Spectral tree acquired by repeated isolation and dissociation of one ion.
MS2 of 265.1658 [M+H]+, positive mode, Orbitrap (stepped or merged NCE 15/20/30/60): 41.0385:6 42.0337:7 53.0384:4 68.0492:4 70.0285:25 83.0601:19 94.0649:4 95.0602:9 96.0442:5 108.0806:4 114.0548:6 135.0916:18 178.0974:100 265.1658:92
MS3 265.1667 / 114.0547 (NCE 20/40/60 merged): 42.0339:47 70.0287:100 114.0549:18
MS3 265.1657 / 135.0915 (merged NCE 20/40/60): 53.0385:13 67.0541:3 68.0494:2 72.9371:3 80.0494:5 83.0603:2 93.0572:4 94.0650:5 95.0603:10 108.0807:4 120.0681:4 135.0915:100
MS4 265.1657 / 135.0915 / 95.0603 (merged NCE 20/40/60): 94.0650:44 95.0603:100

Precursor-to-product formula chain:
C13H21N4O2+, minus C8H13N3 gives C5H8NO2+
C13H21N4O2+, minus C5H10N2O2 gives C8H11N2+, minus C3H4 gives C5H7N2+
1. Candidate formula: C13H20N4O2
2. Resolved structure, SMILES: O1CCN(C(=O)N2CCC(n3cc(C)cn3)C2)CC1
